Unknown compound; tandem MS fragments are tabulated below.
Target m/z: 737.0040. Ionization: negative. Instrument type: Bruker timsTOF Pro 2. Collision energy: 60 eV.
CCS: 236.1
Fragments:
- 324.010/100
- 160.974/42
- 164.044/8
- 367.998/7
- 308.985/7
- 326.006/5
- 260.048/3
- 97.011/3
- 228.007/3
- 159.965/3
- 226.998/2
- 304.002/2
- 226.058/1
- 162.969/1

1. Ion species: [2M-H]-
2. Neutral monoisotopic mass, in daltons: 369.0065
3. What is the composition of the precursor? C22H19F6N6O8S4-
4. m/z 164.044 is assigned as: C5H5F3N3-
5. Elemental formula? C11H10F3N3O4S2
6. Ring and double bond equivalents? 7
7. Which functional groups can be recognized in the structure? carboxylic acid; sulfonamide; thiophene; pyrazole; trifluoromethyl
8. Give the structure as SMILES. c1(C(=O)O)cc(S(=O)(=O)Nc2cn(C)nc2C(F)(F)F)c(C)s1
